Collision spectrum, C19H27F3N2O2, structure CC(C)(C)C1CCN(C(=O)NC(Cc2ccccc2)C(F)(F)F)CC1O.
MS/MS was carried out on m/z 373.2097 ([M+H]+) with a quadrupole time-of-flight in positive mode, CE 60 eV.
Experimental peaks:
140.144 100
109.045 33
84.081 15
97.102 15
178.047 13
95.086 12
69.070 8
70.065 8
82.066 7
81.070 6
98.097 6
198.053 5
CCS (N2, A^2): 179.2
